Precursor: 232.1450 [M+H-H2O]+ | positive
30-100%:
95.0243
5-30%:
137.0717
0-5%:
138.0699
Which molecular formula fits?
C13H19N3O2
Which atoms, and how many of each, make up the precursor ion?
C13H18N3O+
Q: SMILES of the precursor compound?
CC(C)n1ccc(C(=O)N2CC(O)C3(CC3)C2)n1
Which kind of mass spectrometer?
Bruker timsTOF Pro 2
Energy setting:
40 eV
CCS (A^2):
151.4
